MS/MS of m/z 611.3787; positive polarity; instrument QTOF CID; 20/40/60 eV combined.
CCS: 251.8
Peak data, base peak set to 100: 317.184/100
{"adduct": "[2M+Na]+", "neutral_mass": "294.1943", "formula": "C16H26N2O3"}
